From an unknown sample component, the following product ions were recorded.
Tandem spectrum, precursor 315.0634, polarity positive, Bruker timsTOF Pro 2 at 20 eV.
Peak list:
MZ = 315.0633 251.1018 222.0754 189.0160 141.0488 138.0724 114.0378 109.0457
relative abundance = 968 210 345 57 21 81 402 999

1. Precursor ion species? [M+H]+
2. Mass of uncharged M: 314.0559
3. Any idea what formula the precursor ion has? C13H16FN2O2S2+
4. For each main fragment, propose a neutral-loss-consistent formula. 109.0457 C7H6F+
5. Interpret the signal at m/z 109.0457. C7H6F+
6. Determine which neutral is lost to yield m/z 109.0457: C6H10N2O2S2
7. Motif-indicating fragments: 109.0457 = fluorobenzyl
8. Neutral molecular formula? C13H15FN2O2S2
9. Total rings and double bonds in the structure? 7
10. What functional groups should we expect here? sulfonamide; benzene ring; thiazole; aryl fluoride
11. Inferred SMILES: Cc1cnc(CCNS(=O)(=O)Cc2ccccc2F)s1
